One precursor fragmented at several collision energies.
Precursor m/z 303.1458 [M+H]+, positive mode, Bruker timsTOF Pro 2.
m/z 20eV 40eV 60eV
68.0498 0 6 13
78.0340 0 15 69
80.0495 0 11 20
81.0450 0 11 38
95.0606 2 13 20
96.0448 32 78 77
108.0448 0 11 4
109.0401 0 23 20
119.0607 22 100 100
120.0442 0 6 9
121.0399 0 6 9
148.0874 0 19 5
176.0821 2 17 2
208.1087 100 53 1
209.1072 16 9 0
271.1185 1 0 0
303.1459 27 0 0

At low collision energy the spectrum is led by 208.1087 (C10H14N3O2+); at high energy, 119.0607 (C7H7N2+) takes over.
{"formula": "C15H18N4O3", "smiles": "N1(C(=O)COc2cccnc2)CC(OC)CC1c1ncc[nH]1"}
